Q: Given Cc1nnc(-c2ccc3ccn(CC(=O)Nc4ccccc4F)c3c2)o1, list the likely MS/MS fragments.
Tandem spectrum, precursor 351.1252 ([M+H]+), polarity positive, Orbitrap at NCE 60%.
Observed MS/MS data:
116.0494 30
128.0493 144
129.0571 296
134.0598 145
143.0602 220
146.0599 34
155.0600 127
156.0441 47
161.0469 62
169.0759 90
171.0552 275
185.0709 33
192.0805 37
211.0791 83
212.0819 999
219.0917 217
222.0710 36
223.0791 31
239.0977 100
295.0878 561
